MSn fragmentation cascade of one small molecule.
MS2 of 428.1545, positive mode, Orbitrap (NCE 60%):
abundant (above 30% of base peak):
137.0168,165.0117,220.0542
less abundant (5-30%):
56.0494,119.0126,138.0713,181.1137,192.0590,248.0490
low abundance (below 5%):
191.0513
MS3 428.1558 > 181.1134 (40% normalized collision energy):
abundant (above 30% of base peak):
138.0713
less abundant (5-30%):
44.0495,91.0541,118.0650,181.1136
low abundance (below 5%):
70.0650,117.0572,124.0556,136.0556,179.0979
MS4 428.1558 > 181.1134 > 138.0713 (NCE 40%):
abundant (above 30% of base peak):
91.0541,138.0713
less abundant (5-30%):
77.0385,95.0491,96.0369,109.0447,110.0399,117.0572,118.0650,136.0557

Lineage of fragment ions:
C21H23FN5O2S+ -(C11H9N3O2S)-> C10H14FN2+ -(C2H5N)-> C8H9FN+
1. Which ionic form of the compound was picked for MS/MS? [M+H]+
2. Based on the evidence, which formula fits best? C21H22FN5O2S
3. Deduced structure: c1(O)c(C(c2ccco2)N2CCN(c3ccccc3F)CC2)sc2nc(CC)nn12
